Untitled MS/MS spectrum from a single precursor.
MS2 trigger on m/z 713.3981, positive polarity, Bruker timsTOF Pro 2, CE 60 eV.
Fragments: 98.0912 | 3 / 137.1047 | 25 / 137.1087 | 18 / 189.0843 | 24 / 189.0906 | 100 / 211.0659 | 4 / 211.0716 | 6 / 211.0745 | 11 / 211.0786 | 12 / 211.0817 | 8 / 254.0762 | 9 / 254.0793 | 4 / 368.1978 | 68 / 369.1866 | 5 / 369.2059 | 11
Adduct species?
[2M+Na]+
Determine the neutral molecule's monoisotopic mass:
345.2052
State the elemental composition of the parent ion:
C38H54N6NaO6+
What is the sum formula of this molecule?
C19H27N3O3
From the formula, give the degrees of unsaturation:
8
functional_groups:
methoxy, tertiary amine, urea, benzene ring, piperidine, furan
Identify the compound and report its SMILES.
COc1ccc2oc(C(C)NC(=O)NC3CCN(C)CC3)c(C)c2c1
